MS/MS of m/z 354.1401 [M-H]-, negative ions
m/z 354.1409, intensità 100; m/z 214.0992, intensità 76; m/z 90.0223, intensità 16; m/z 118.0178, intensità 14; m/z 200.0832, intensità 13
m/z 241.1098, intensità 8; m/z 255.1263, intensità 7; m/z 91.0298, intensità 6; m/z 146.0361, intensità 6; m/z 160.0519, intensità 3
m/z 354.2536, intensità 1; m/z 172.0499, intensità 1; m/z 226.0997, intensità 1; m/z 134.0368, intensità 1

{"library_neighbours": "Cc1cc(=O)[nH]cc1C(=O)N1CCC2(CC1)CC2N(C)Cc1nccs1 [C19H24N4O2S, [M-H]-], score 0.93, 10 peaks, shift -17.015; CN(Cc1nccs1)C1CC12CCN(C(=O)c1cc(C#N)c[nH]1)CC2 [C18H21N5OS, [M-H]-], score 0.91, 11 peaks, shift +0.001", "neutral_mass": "355.1467", "formula": "C18H21N5OS", "fragments": "214.0992 C12H12N3O-; 200.0832 C11H10N3O-; 90.0223 C5H2N2-", "groups": "amide; tertiary amine; nitrile; piperidine; thiazole", "smiles": "CN(Cc1nccs1)C1CC12CCN(C(=O)c1c[nH]c(C#N)c1)CC2", "instrument": "Bruker timsTOF Pro 2", "collision_energy": "20/40/60 eV combined", "ccs": "195.3"}
